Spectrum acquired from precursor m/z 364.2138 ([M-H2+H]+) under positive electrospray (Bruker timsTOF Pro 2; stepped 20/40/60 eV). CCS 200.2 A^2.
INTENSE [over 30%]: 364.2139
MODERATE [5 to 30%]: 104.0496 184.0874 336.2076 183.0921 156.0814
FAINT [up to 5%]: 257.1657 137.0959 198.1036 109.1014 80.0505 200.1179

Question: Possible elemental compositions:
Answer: C21H27N5O (+1.7 ppm), C20H32ClN3O (-3.3 ppm), C17H35NO5S (-3.9 ppm), C16H27F4N5 (+5.2 ppm), C18H37ClNO2P (-7.9 ppm); 24 CHNOPSFCl formulas within 10 ppm
Question: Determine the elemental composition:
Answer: C21H27N5O
Question: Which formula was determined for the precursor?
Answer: C21H26N5O+
Question: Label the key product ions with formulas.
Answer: 257.1657 C16H21N2O+, 198.1036 C12H12N3+, 184.0874 C11H10N3+, 183.0921 C12H11N2+, 137.0959 C9H13O+, 109.1014 C8H13+, 104.0496 C7H6N+
Question: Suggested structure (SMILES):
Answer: NC1CCCCCCC1C(=O)N1CCc2nnc(-c3ccncc3)cc2C1
